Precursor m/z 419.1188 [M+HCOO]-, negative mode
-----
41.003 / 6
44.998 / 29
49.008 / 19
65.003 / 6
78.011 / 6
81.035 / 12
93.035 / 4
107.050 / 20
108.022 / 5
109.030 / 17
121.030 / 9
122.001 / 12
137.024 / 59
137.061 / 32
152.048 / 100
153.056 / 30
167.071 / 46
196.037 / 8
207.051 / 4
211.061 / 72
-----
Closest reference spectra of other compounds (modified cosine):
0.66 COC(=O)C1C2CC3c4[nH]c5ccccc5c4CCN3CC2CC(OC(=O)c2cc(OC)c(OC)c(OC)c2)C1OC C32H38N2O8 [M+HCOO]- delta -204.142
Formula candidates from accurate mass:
C16H22O10 (-1.9 ppm), C11H19N8O5P (-2.7 ppm), C10H18ClF3N8O2 (+3.4 ppm), C13H23FO11 (-4.9 ppm); 61 CHNOPSFCl formulas within 5 ppm
So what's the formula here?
C16H22O10
Can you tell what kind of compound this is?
Tannins / Hydrolyzable tannins
Elucidated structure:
C1(CO)OC(OC(=O)c2cc(OC)c(OC)c(OC)c2)C(O)C(O)C1O
Putative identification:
C16H22O10
Instrument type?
Orbitrap ID-X, MSn scans merged into one pseudo-MS2
CE:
merged NCE 15/20/40/60
